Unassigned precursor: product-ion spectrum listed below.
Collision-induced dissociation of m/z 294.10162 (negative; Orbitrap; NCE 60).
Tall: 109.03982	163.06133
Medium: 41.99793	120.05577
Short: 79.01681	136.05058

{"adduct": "[M-H]-", "neutral_mass": "295.1103", "precursor_ion": "C12H16N5O2S-", "fragments": "120.05577 C6H6N3-, 109.03982 C5H5N2O-, 41.99793 CNO-", "diagnostic_ions": "41.99793 = cyanate", "formula": "C12H17N5O2S", "rdbe": "7", "groups": "methoxy; aniline nitrogen; pyrimidine", "smiles": "COC(C)(C)c1nsc(NCc2nc(C)cc(=O)[nH]2)n1"}
